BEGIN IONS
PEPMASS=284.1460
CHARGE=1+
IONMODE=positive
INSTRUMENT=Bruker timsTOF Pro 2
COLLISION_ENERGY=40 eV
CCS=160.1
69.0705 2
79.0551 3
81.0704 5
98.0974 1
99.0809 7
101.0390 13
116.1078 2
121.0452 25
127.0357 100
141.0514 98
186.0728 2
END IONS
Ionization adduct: [M+H]+. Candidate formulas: C15H19F2NO2 (+1.2 ppm), C10H20ClF2N5 (+4.2 ppm), C12H26ClNO2S (+5.1 ppm), C11H26NO3PS (+5.7 ppm), C9H22ClN5O3 (-8.5 ppm); 18 CHNOPSFCl formulas within 10 ppm. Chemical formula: C15H19F2NO2. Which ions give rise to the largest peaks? 141.0514 C8H7F2+; 127.0357 C7H5F2+; 121.0452 C8H6F+. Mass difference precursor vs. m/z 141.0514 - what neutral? C7H13NO2. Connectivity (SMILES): CC(NC(=O)CCc1ccc(F)cc1F)C1CCOC1.
